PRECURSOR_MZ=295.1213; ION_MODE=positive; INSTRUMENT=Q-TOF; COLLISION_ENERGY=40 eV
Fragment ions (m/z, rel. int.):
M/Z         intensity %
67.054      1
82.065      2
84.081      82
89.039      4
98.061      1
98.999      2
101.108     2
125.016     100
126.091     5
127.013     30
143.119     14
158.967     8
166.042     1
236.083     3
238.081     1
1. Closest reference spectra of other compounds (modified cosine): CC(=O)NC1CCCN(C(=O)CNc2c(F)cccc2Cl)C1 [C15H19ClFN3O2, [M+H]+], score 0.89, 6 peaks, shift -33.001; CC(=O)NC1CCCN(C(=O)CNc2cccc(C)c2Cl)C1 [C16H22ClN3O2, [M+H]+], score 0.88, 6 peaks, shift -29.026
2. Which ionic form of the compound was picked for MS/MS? [M+H]+
3. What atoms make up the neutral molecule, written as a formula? C15H19ClN2O2
4. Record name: N-{1-[2-(3-chlorophenyl)acetyl]piperidin-4-yl}acetamide
5. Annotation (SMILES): CC(=O)NC1CCN(C(=O)Cc2cccc(Cl)c2)CC1
